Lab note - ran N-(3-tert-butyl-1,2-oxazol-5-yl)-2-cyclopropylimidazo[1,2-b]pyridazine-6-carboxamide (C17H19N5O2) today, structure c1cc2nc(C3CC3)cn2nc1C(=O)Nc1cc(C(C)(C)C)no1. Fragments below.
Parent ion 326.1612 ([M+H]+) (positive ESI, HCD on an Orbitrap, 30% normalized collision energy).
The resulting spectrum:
**big peaks [30-100%]** 185.082 203.093 204.077 326.161
**mid-size peaks [5-30%]** 160.087 215.093 229.072 243.088 270.099
**small peaks [0-5%]** 198.090 282.172
